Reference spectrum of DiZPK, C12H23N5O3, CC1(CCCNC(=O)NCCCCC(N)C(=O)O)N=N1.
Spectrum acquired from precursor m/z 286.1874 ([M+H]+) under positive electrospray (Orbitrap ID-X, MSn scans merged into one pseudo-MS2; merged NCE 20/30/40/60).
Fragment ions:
mz,intensity
56.049,33
69.070,44
84.081,100
86.096,29
100.076,13
127.086,33
130.086,18
173.092,27
